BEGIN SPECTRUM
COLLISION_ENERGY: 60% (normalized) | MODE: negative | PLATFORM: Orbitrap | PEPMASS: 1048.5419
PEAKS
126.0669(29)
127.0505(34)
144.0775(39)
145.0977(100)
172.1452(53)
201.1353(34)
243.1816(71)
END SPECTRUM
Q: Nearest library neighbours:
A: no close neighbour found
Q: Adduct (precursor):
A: [M-H]-
Q: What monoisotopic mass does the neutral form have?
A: 1049.5506
Q: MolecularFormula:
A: C46H75N13O15
Q: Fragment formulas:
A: 243.1816 C11H23N4O2-, 172.1452 C8H18N3O-, 145.0977 C6H13N2O2-
Q: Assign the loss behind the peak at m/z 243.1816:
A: C35H51N9O13
Q: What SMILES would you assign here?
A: CC(=O)NCC(=O)NC(C)C(=O)NC(CCC(N)=O)C(=O)NC(Cc1ccccc1)C(=O)NC(CO)C(=O)NC(CCCCN)C(=O)NC(C(=O)NC(C)C(=O)NC(C)C(=O)NC(CCCCN)C(=O)O)C(C)O
